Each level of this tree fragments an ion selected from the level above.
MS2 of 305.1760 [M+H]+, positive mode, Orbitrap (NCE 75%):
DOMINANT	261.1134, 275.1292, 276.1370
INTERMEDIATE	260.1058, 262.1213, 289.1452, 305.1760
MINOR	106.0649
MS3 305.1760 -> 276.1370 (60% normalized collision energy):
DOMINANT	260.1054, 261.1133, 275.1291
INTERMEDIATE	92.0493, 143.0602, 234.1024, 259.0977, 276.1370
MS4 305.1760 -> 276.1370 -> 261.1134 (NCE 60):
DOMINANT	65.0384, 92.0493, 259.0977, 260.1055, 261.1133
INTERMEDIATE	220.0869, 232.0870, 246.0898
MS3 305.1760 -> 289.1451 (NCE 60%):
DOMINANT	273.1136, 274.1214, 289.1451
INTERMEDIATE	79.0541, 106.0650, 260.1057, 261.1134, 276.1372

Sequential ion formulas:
C19H21N4+ -(C2H5)-> C17H16N4+ -(CH3)-> C16H13N4+
C19H21N4+ -(CH4)-> C18H17N4+
Elemental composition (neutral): C19H20N4
Annotation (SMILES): CCCc1nc2c(C)cc(-c3nc4ccccc4n3C)cc2[nH]1
